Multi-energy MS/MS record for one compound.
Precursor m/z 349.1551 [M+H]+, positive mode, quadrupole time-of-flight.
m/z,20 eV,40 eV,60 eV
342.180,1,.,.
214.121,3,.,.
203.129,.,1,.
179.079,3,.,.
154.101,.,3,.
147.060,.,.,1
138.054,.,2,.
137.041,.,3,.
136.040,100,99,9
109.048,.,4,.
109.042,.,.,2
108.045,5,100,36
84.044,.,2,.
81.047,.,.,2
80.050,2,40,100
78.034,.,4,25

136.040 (C7H6NO2+) rules the low-energy spectrum, and 80.050 (C5H6N+) rules the high-energy one.
1. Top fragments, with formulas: 136.040 C7H6NO2+; 108.045 C6H6NO+; 80.050 C5H6N+; 78.034 C5H4N+
2. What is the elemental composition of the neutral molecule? C21H20N2O3
3. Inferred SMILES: O=C(Cn1ccccc1=O)NCCOc1ccccc1-c1ccccc1
